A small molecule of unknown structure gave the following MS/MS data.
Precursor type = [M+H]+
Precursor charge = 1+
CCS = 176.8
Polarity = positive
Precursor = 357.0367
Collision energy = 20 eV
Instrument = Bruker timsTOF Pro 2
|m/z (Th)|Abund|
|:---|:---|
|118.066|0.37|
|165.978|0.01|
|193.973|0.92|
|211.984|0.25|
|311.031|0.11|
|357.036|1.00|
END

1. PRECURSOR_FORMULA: C17H13N2O3S2+
2. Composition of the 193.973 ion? C8H4NOS2+
3. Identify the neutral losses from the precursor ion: CH2O2 (formic acid (or H2O + CO)) to 311.031
4. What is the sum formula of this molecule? C17H12N2O3S2
5. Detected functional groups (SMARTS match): carboxylic acid, amide, benzene ring, thiophene, thiazole
6. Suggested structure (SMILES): O=C(O)C1CN(C(=O)c2csc(-c3ccsc3)n2)c2ccccc21
